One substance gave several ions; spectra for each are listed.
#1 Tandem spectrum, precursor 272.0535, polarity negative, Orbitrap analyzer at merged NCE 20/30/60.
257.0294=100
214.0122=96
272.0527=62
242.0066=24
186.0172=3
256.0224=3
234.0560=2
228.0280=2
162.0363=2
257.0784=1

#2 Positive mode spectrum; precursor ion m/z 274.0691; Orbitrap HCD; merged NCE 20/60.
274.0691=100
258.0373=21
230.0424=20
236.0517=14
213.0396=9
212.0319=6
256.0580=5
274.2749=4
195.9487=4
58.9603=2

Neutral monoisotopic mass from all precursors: 273.0608 from 272.0535 as [M-H]-, 273.0618 from 274.0691 as [M+H]+.
formula: C12H10F3NO3
fragments: from the [M-H]- precursor, 257.0294 C11H6F3NO3-; 256.0224 C11H5F3NO3-; 242.0066 C10H3F3NO3-; 214.0122 C9H3F3NO2-
smiles: COc1cc2[nH]c(=O)cc(C(F)(F)F)c2cc1OC
